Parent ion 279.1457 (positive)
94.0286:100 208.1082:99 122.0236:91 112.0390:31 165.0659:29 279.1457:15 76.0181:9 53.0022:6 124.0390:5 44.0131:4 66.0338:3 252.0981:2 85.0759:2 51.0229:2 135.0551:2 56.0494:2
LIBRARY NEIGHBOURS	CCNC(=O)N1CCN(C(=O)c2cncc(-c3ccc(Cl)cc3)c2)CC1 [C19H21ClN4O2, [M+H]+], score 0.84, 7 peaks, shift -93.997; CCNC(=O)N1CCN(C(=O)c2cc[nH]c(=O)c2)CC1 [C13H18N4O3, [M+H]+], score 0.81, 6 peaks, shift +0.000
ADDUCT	[M+H]+
FORMULA	C13H18N4O3
FRAGMENTS	208.1082 C10H14N3O2+, 122.0236 C6H4NO2+, 94.0286 C5H4NO+
GROUPS	amide; urea; pyridine; piperazine
SMILES	CCNC(=O)N1CCN(C(=O)c2cncc(O)c2)CC1
INSTRUMENT	Orbitrap ID-X, MSn scans merged into one pseudo-MS2
COLLISION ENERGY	stepped or merged NCE 15/20/40/60
